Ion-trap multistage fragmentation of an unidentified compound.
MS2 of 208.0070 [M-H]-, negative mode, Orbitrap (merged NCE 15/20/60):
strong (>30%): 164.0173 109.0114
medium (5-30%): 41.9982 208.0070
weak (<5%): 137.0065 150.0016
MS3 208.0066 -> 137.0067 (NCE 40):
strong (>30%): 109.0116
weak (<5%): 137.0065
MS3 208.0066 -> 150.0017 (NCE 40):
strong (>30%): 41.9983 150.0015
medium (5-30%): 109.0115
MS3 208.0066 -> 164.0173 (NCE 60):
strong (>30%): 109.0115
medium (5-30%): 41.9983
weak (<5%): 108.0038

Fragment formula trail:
C9H6NO3S- -(C2H2O2)-> C7H4NOS-
C9H6NO3S- -(CO2)-> C8H6NOS-
1. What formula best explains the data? C9H7NO3S
2. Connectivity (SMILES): O=C(O)Cn1sc2ccccc2c1=O
